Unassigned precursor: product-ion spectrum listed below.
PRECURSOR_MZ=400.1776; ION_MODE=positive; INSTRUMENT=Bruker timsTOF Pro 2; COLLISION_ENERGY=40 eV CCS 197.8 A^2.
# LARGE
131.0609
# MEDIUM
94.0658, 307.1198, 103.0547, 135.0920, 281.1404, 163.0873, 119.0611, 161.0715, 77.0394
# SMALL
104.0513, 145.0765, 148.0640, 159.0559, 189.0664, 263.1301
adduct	[M+H]+
formula	C23H21N5O2
smiles	Cc1ccc(NC(=O)Nc2ccccc2)cc1NC(=O)Cn1cc2ccccc2n1
name	2-(2H-indazol-2-yl)-N-{2-methyl-5-[(phenylcarbamoyl)amino]phenyl}acetamide
